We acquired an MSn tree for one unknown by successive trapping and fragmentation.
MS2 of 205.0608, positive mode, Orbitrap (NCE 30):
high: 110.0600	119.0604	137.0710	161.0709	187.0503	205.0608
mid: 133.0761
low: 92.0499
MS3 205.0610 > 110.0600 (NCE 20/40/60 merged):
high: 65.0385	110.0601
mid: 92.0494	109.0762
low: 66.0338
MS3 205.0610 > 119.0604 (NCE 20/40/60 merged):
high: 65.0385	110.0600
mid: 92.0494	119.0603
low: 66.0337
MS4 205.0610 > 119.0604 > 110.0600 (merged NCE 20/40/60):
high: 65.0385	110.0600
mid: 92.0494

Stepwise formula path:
C10H9N2O3+ -(C3H2O3)-> C7H7N2+
Adduct:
[M+H]+
What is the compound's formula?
C10H8N2O3
Write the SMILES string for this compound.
Cc1ccn2c(=O)c(C(=O)O)cnc2c1
